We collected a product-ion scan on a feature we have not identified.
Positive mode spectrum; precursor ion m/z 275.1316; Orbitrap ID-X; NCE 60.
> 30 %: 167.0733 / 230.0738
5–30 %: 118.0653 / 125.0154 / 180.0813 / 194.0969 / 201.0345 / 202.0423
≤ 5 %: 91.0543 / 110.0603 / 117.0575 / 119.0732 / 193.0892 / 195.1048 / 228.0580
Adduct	[M+H]+
Neutral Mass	274.1237
Precursor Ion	C16H20ClN2+
Fragments	230.0738 C14H13ClN+, 202.0423 C12H9ClN+, 201.0345 C12H8ClN+, 167.0733 C12H9N+, 118.0653 C8H8N+
Neutral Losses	C2H7N (dimethylamine or ethylamine) to 230.0738
Diagnostic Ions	125.0154 = chlorobenzyl; 91.0543 = benzyl/tropylium
Formula	C16H19ClN2
Rdbe	8
Class	Pyridines and derivatives / Pheniramines
Groups	tertiary amine; benzene ring; pyridine; aryl chloride
Smiles	CN(C)CCC(c1ccc(Cl)cc1)c1ccccn1
Name	Dexchlorpheniramine
